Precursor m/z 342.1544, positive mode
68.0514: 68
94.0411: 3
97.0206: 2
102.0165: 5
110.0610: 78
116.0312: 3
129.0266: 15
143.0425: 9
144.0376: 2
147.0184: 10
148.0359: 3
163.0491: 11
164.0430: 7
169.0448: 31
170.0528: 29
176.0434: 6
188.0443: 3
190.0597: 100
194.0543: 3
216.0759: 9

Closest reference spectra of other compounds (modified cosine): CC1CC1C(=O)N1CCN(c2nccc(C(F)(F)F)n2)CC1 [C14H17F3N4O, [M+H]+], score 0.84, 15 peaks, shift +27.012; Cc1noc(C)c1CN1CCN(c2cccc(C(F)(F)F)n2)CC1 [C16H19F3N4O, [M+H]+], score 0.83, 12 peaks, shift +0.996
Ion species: [M+H]+
Which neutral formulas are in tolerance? C15H18F3N5O (+2.3 ppm), C16H27Cl2F2N (-5.1 ppm), C20H23NO2S (+6.4 ppm), C10H21F2N7O2S (+7.5 ppm); 42 CHNOPSFCl formulas within 10 ppm
Molecular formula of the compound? C15H18F3N5O
Which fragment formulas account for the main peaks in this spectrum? 216.0759 C9H9F3N3+; 190.0597 C7H7F3N3+; 176.0434 C6H5F3N3+; 170.0528 C7H6F2N3+; 164.0430 C5H5F3N3+; 147.0184 C5H2F3N2+; 110.0610 C6H8NO+; 68.0514 C4H6N+
Number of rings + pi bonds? 8
Output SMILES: c1cnc(N2CCN(Cc3c(C)noc3C)CC2)nc1C(F)(F)F
Which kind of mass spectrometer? Bruker timsTOF Pro 2
CE: 60 eV
Collision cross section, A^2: 181.6
